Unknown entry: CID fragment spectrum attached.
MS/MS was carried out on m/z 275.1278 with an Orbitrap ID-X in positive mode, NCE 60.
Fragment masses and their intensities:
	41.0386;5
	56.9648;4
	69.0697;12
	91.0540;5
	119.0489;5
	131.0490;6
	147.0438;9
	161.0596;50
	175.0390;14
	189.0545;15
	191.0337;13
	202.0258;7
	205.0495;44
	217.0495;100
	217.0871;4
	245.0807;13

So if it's [M+H]+, the molecule itself is 275.1278 - 1.0073 = 274.1205 Da.
A 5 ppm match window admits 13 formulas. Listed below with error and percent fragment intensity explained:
C16H18O4 +0.1 ppm, 97%
C7H20FN4O4P -0.4 ppm, 95%
C14H20F2OS +0.8 ppm, 76%
We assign C16H18O4, which fits the MS/MS peaks best (+0.1 ppm; RDBE = 8).
The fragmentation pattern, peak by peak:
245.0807 C14H13O4+, loss of C2H6
217.0495 C12H9O4+, loss of C4H10
205.0495 C11H9O4+, loss of C5H10
191.0337 C10H7O4+, loss of C6H12
189.0545 C11H9O3+, loss of C5H10O
175.0390 C10H7O3+, loss of C6H12O
161.0596 C10H9O2+, loss of C6H10O2
147.0438 C9H7O2+, loss of C7H12O2
69.0697 C5H9+, loss of C11H10O4; prenyl cation
Cleavage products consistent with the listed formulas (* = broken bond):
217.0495 *Cc1c(OC)cc2oc(=O)ccc2c1OC
205.0495 *c1c(OC)cc2oc(=O)ccc2c1OC
69.0697 *CC=C(C)C
Biosynthetic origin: Shikimates and Phenylpropanoids; Coumarins; Simple coumarins
Which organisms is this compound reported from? Toddalia asiatica
The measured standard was Toddaculin (C16H18O4), SMILES COc1cc2oc(=O)ccc2c(OC)c1CC=C(C)C.
